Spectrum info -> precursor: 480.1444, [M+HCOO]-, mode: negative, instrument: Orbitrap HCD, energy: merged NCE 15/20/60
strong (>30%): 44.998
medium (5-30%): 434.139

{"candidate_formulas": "C23H22ClN5O2 (0.0 ppm), C19H31FNO3PS2 (-1.2 ppm), C12H25Cl2F2N9O2 (-3.3 ppm), C21H27ClN3O3P (-3.8 ppm), C13H30N3O9PS (+5.0 ppm); 96 CHNOPSFCl formulas within 5 ppm", "formula": "C23H22ClN5O2", "smiles": "O=C(NCc1ccco1)C1CCCN(c2nccn3nc(-c4ccccc4Cl)cc23)C1", "name": "1-[2-(2-CHLOROPHENYL)PYRAZOLO[1,5-A]PYRAZIN-4-YL]-N-[(FURAN-2-YL)METHYL]PIPERIDINE-3-CARBOXAMIDE"}
